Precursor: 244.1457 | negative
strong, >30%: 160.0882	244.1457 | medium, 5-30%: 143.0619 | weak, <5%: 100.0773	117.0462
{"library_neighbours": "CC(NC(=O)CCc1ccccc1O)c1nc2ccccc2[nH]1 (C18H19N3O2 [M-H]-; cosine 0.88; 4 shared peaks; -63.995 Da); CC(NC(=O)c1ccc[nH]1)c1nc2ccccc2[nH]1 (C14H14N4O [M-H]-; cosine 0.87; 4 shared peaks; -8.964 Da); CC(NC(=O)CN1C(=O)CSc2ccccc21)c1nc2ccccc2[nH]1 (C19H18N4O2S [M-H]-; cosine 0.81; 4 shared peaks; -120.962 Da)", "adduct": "[M-H]-", "formula": "C14H19N3O", "rdbe": "7", "smiles": "CCCCC(=O)NC(C)c1nc2ccccc2[nH]1", "instrument": "Bruker timsTOF Pro 2", "collision_energy": "20 eV", "ccs": "164.4"}
